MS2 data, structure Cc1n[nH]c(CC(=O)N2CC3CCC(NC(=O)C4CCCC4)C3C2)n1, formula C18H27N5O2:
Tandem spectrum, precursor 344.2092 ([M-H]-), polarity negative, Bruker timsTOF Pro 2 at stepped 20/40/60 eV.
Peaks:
(94.042,0.147)(C4H4N3-) (96.057,0.028)(C4H6N3-) (122.036,1.000)(C5H4N3O-) (221.166,0.071)(C13H21N2O-) (344.209,0.580)(C18H26N5O2-)
Collision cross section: 182.6
